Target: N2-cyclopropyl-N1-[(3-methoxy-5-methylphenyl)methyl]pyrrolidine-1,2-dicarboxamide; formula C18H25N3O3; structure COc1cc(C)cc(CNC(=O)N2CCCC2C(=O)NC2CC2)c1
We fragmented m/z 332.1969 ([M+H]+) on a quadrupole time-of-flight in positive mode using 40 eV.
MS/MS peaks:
# MZ  intensity
70.0660  100
105.0703  4
135.0809  56
155.1187  43
181.0979  5
Ion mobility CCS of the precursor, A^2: 190.5
